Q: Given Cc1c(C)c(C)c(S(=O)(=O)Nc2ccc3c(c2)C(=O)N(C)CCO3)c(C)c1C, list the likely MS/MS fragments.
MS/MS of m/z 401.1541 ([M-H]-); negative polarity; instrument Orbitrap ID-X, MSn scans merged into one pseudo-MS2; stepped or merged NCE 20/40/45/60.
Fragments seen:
401.1537 [100.0] = C21H25N2O4S- / 174.0557 [63.4] = C10H8NO2- / 63.9622 [56.5] = O2S- / 96.9599 [53.0] = HO4S- / 211.0793 [34.0] = C11H15O2S- / 159.0324 [31.7] = C9H5NO2- / 79.9573 [28.1] = O3S- / 131.0376 [27.7] = C8H5NO- / 147.1178 [19.9] = C11H15- / 190.0740 [14.6] = C10H10N2O2- / 58.0293 [13.2] = C2H4NO- / 189.0666 [12.4] = C10H9N2O2- / 226.0896 [5.9] = C11H16NO2S- / 330.1160 [5.4] = C18H20NO3S- / 119.0369 [3.0] = C7H5NO- / 212.0751 [2.6] = C10H14NO2S- / 133.0524 [2.3] = C8H7NO-
